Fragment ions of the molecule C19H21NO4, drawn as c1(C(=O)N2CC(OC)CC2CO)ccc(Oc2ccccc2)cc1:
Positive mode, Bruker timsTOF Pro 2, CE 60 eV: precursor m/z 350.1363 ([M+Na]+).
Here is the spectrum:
large (over 30%): 174.056	115.056	91.055 | medium (5 to 30%): 299.150
Collision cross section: 196.8
